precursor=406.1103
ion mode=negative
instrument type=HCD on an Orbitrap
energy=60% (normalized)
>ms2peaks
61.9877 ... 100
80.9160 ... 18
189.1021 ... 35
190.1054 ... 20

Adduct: [M+Cl]-. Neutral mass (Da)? 371.1416. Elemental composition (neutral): C18H21N5O2S. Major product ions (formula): 189.1021 C9H11N5-. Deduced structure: CCOc1nccn2c(CNC(=O)C3(c4cccs4)CCCC3)nnc12.
